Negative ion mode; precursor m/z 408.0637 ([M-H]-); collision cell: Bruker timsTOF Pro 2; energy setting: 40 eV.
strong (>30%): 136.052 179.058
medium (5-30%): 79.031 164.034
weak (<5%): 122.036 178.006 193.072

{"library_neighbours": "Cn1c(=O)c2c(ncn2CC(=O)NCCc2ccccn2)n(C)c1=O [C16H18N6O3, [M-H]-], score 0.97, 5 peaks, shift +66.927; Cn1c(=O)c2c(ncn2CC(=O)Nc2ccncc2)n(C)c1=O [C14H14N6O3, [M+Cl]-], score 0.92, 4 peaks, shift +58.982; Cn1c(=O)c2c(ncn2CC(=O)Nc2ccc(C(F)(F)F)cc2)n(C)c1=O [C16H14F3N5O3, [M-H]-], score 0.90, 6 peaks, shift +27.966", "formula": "C17H17Cl2N5O3", "fragments": "179.058 C7H7N4O2-", "smiles": "CC(NC(=O)Cn1cnc2c1c(=O)n(C)c(=O)n2C)c1ccc(Cl)cc1Cl"}
